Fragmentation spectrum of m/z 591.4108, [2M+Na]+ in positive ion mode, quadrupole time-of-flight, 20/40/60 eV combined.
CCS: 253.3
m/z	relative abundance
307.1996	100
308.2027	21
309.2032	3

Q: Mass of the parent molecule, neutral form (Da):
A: 284.2100
Q: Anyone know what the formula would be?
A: C15H28N2O3
